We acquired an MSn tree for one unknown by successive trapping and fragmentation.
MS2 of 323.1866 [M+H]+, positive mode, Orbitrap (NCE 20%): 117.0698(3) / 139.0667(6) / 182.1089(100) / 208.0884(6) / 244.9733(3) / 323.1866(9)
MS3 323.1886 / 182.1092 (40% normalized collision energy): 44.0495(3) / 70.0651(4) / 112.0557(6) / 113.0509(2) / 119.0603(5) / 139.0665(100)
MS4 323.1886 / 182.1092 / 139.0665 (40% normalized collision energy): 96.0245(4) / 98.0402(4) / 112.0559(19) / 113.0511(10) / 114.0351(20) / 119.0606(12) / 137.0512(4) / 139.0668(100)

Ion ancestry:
C16H24FN4O2+, minus C7H11NO2 gives C9H13FN3+, minus C2H5N gives C7H8FN2+
Formula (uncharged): C16H23FN4O2. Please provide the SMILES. CC1(CNC(=O)N2CCN(c3ncccc3F)CC2)CCOC1.
